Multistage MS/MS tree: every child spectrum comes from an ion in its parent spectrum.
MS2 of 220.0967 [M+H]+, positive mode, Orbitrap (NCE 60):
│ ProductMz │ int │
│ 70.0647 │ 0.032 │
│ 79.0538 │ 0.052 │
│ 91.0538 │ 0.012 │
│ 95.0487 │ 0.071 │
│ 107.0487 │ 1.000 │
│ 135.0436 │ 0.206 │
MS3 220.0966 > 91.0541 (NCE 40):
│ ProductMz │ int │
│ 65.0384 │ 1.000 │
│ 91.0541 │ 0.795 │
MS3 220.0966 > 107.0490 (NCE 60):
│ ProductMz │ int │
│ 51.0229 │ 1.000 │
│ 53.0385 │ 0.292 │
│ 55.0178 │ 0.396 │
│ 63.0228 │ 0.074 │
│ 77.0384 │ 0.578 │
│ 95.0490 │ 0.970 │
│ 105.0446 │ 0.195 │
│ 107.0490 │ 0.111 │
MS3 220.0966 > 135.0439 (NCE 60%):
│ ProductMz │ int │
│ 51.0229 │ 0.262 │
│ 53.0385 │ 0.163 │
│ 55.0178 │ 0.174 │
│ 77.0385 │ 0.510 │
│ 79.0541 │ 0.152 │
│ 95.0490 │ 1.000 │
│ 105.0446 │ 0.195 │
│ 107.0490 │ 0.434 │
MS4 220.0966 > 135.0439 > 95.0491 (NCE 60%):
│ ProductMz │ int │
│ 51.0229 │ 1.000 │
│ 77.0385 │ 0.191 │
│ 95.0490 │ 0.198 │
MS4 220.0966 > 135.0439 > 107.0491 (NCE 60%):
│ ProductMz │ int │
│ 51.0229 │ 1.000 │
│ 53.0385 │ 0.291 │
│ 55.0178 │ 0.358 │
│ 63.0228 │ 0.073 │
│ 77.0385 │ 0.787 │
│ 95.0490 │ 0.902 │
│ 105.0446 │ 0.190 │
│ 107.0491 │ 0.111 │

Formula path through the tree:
C12H14NO3+ -(C5H7NO3)-> C7H7+
C12H14NO3+ -(C5H7NO2)-> C7H7O+
C12H14NO3+ -(C4H7NO)-> C8H7O2+ -(C2O)-> C6H7O+
C12H14NO3+ -(C4H7NO)-> C8H7O2+ -(CO)-> C7H7O+
formula	C12H13NO3
smiles	C(c1ccc(C(=O)O)cc1)N1CCCC1=O
